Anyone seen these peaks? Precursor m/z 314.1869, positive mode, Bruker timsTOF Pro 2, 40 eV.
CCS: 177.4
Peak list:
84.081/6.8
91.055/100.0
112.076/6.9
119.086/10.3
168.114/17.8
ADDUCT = [M+H]+
NEUTRAL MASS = 313.1790
PRECURSOR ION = C18H24N3O2+
FRAGMENTS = 168.114 C8H14N3O+, 119.086 C9H11+, 112.076 C6H10NO+, 91.055 C7H7+, 84.081 C5H10N+
DIAGNOSTIC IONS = 91.055 = benzyl/tropylium, 84.081 = tetrahydropyridinium (piperidine type)
FORMULA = C18H23N3O2
RDBE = 9
GROUPS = amide; benzene ring; piperidine
SMILES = c1(C(CC)C(=O)N2CCC(c3nc(C)no3)CC2)ccccc1
